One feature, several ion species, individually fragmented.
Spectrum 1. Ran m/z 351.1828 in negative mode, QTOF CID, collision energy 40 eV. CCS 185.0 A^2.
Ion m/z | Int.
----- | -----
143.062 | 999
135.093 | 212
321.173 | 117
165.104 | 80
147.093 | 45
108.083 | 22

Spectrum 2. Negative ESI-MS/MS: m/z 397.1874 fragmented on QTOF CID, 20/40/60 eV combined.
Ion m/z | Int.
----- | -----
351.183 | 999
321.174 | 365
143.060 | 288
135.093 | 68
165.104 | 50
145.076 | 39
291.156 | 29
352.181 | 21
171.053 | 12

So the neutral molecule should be 352.1901 from 351.1828 as [M-H]-; 352.1892 from 397.1874 as [M+HCOO]-.
Identify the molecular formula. C20H24N4O2. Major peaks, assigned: from the [M+HCOO]- precursor, 351.183 C20H23N4O2-, 321.174 C19H21N4O-, 165.104 C9H13N2O-, 143.060 C9H7N2-, 135.093 C8H11N2-. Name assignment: rac-[2-({[(2R,3S)-2-(1-ethyl-1H-pyrazol-4-yl)oxolan-3-yl]methyl}amino)quinolin-3-yl]methanol. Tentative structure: CCn1cc(C2OCCC2CNc2nc3ccccc3cc2CO)cn1.
